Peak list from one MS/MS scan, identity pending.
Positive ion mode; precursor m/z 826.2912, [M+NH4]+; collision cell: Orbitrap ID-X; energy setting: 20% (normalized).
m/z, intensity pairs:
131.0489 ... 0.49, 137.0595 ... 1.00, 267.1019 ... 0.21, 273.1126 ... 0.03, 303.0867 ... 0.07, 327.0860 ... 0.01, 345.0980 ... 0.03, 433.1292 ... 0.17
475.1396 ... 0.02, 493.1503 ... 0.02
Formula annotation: C41H44O17
Class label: Terpene glycosides
Inferred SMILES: C(Cc1ccc(O)c(O)c1)OC(=O)C1=COC(OC2OC(CO)C(O)C(O)C2O)C(=CCOC(=O)C=Cc2ccccc2)C1CC(=O)OCCc1ccc(O)c(O)c1
